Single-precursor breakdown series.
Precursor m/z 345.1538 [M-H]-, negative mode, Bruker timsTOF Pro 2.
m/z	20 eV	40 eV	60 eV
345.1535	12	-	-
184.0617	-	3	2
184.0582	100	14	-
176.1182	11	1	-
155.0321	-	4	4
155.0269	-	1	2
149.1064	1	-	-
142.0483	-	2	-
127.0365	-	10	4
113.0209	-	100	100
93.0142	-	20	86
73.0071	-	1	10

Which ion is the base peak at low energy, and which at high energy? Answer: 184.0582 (C9H8F2NO-) and 113.0209 (C6H3F2-), respectively.
List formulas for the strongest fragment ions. 184.0582 C9H8F2NO-; 176.1182 C10H14N3-; 113.0209 C6H3F2-; 93.0142 C6H2F-; 73.0071 C6H-
Which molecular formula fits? C18H20F2N4O
Report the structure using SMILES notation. CCc1ncc2c(n1)CN(CC(=O)NCc1cc(F)cc(F)c1)CC2
Compound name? N-[(3,5-difluorophenyl)methyl]-2-{2-ethyl-5H,6H,7H,8H-pyrido[3,4-d]pyrimidin-7-yl}acetamide
